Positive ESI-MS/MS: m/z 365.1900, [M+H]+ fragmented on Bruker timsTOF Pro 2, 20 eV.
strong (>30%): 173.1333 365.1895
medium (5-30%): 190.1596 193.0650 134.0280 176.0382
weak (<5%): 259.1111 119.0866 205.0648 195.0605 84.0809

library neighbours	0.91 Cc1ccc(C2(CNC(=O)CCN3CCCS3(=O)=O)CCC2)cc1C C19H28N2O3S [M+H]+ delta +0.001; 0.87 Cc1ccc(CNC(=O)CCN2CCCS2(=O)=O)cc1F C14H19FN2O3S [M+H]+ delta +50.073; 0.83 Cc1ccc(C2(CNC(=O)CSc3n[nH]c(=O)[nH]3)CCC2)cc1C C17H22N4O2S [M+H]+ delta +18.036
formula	C19H28N2O3S
fragments	190.1596 C13H20N+; 173.1333 C13H17+; 134.0280 C4H8NO2S+
rdbe	7
groups	amide; sulfonamide; benzene ring; piperidine
smiles	C1CN(CCC(=O)N2CCCCC2c2cccc(C)c2C)S(=O)(=O)C1
name	2-{3-[2-(2,3-dimethylphenyl)piperidin-1-yl]-3-oxopropyl}-1lambda6,2-thiazolidine-1,1-dione
